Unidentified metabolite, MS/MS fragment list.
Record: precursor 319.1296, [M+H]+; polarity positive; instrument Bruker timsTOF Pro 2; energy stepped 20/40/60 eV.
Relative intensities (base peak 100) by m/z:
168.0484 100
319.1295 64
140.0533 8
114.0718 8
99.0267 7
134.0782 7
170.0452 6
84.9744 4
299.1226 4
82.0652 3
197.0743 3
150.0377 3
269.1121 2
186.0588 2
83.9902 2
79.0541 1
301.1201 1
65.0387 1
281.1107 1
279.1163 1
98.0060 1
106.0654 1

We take [M+H]+, so the intact neutral weighs 319.1296 - 1.0073 = 318.1223 Da.
Mass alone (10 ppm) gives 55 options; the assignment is C14H20F2N2O2S, error +3.0 ppm, RDBE 5.
Breaking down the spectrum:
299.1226 C14H20FN2O2S+, loss of hydrogen fluoride (FH)
197.0743 C9H13N2OS+, loss of C5H8F2O
140.0533 C7H10NS+, loss of C7H11F2NO2
134.0782 C6H10F2N+, loss of C8H11NO2S
114.0718 C6H9FN+, loss of C8H12FNO2S
82.0652 C5H8N+, loss of C9H13F2NO2S
Substructure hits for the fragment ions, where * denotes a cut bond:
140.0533 *c1csc(CC(C)C)n1
134.0782 *CC1CN(*)CCC1(F)F
Answer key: {4,4-difluoro-1-[2-(2-methylpropyl)-1,3-thiazole-4-carbonyl]piperidin-3-yl}methanol (C14H20F2N2O2S); SMILES CC(C)Cc1nc(C(=O)N2CCC(F)(F)C(CO)C2)cs1
